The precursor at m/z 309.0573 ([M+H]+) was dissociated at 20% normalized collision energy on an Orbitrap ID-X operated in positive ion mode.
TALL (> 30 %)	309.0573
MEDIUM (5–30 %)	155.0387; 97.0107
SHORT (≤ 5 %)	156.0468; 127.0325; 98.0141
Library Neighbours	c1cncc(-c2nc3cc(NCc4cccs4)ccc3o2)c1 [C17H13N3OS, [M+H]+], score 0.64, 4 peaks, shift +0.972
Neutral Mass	308.0499
Formula	C13H13ClN4OS
Smiles	N12CCCN=C1NN=C2SCC(=O)c1ccc(Cl)cc1
